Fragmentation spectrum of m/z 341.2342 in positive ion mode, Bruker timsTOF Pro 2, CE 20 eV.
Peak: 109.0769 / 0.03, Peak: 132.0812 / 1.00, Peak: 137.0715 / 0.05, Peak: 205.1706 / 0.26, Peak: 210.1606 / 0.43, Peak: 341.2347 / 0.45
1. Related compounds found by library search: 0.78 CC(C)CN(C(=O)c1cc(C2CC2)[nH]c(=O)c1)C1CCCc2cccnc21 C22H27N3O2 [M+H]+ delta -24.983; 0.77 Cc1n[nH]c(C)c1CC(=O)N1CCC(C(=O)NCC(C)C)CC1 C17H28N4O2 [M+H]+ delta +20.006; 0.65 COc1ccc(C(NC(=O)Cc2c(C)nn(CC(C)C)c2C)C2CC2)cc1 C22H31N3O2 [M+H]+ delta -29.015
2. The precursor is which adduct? [M+H]+
3. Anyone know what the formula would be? C20H28N4O
4. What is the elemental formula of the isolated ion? C20H29N4O+
5. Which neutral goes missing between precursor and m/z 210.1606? C9H9N
6. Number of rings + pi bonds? 9
7. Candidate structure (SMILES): Cc1[nH]nc(C)c1CC(=O)N(CC(C)C)C1CCCc2cccnc21
8. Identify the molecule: 2-(3,5-dimethyl-1H-pyrazol-4-yl)-N-(2-methylpropyl)-N-(5,6,7,8-tetrahydroquinolin-8-yl)acetamide
